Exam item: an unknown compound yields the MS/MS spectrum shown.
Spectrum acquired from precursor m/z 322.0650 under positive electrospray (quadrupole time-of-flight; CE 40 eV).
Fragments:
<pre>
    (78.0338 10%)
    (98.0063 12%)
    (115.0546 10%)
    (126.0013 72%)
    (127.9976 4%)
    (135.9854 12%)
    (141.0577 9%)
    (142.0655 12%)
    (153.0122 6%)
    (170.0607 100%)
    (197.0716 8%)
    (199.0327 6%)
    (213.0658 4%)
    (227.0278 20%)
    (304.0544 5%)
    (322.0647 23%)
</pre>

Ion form [M+H]+; neutral M computed as 322.0650 - 1.0073 = 321.0577.
Candidate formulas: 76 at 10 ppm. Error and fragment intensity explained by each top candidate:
C9H13ClFN7OS +0.7 ppm, 99%
C8H13FN7O2PS +1.3 ppm, 100%
C17H11N3O2S +1.6 ppm, 99%
Coverage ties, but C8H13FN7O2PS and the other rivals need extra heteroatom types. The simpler C17H11N3O2S is right (+1.6 ppm; RDBE 14).
Main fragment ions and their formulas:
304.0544 C17H10N3OS+, loss of water (H2O)
227.0278 C12H7N2OS+, loss of C5H5NO
199.0327 C11H7N2S+, loss of C6H5NO2
170.0607 C11H8NO+, loss of C6H4N2OS
153.0122 C6H5N2OS+, loss of C11H7NO
142.0655 C10H8N+, loss of C7H4N2O2S
141.0577 C10H7N+, loss of C7H5N2O2S
135.9854 C6H2NOS+, loss of C11H10N2O
78.0338 C5H4N+, loss of C12H8N2O2S
Annotation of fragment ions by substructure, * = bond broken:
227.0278 *c1cccc(Oc2ncnc3ccsc23)c1
170.0607 *c1cccc(Oc2ccccn2)c1
153.0122 *Oc1ncnc2ccsc12
78.0338 *c1ccccn1
Formula C17H11N3O2S - structure c1cc(Oc2ccccn2)cc(Oc2ncnc3ccsc23)c1.
